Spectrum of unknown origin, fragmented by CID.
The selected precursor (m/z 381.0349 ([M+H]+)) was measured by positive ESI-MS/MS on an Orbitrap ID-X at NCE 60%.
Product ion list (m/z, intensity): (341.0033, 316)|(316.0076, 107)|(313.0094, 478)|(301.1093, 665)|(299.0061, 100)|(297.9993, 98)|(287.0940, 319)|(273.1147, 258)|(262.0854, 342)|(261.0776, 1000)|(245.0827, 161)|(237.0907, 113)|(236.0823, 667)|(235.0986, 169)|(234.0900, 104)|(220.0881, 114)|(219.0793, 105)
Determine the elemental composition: C18H13BrN4O. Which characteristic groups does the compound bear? amide, aniline nitrogen, benzene ring, pyrimidine, aryl bromide, alkyne. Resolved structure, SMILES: CC#CC(=O)Nc1ccc2ncnc(Nc3cccc(Br)c3)c2c1.
